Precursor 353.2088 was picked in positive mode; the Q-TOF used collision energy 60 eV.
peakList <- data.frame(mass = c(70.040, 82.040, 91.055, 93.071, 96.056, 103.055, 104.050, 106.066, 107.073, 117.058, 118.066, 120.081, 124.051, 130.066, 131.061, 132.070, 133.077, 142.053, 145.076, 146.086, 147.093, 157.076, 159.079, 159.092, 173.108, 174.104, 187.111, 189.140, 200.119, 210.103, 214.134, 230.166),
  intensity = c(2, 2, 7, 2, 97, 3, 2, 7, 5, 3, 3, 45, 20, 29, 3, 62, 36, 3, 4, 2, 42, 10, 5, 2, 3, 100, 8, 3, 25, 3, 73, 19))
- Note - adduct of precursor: [M+H]+
- Product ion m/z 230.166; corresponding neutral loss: C5H5N3O
- Provide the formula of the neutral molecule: C19H24N6O
- Equivalents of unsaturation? 11
- List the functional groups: amide, benzene ring, pyrazole
- Resolved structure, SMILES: c1c(C(C)(C)C)nn(-c2cccc(C)c2)c1NC(=O)CCc1nnc[nH]1
